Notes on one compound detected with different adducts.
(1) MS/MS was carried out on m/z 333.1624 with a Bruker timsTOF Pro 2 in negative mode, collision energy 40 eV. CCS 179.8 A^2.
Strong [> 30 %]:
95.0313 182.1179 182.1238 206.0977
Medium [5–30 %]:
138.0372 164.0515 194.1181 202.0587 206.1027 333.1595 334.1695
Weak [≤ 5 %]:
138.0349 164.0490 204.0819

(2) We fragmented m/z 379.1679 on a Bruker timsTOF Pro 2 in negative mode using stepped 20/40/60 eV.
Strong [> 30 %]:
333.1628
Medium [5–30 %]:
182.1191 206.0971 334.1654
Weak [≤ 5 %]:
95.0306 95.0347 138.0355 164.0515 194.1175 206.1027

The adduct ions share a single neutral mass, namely 334.1697 from 333.1624 as [M-H]-, 334.1697 from 379.1679 as [M+HCOO]-.
{"formula": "C18H23FN2O3", "fragments": "from the [M+HCOO]- precursor, 333.1628 C18H22FN2O3-; 182.1191 C10H16NO2-; 95.0306 C6H4F-", "smiles": "CC1(NC(=O)C2CCCN(C(=O)c3ccc(F)cc3)C2)CCOC1"}
